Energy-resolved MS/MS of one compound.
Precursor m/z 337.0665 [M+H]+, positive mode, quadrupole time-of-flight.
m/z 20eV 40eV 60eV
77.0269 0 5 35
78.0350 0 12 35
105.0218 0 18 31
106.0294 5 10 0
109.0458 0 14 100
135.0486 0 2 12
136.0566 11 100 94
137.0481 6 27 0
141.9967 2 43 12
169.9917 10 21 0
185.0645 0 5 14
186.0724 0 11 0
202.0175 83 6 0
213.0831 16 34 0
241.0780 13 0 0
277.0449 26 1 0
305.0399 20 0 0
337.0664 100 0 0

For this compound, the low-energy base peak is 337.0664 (C15H14FN2O4S+) and the high-energy base peak is 109.0458 (C7H6F+).
Major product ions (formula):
305.0399 C14H10FN2O3S+, 277.0449 C13H10FN2O2S+, 202.0175 C7H8NO4S+, 136.0566 C8H7FN+, 109.0458 C7H6F+
Molecular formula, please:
C15H13FN2O4S
Molecular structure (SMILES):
COC(=O)c1ccc(S(=O)(=O)N2CCc3c(F)cccc32)cn1
